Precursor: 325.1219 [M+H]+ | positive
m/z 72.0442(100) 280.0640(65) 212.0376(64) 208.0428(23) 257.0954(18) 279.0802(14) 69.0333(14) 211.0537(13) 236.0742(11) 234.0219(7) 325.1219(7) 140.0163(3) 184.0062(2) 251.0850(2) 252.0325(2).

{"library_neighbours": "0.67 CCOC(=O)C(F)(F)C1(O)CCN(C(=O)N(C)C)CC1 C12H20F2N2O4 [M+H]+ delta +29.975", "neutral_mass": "324.1144", "formula": "C15H20N2O4S", "rdbe": "7", "name": "ethyl 2-[(cyclopropylcarbonyl)amino]-5-[(dimethylamino)carbonyl]-4-methyl-3-thiophenecarboxylate", "smiles": "CCOC(=O)c1c(NC(=O)C2CC2)sc(C(=O)N(C)C)c1C", "instrument": "Orbitrap ID-X", "collision_energy": "30% (normalized)"}
